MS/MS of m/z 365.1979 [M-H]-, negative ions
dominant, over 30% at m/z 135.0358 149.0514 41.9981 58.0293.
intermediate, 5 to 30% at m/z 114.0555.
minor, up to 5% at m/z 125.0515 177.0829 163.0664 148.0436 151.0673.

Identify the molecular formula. C18H27FN4O3. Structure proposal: CC(=O)N1CCCN(c2ccc(F)cc2NC(=O)NC(C)(C)CO)CC1. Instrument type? Orbitrap ID-X. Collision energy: NCE 60%.
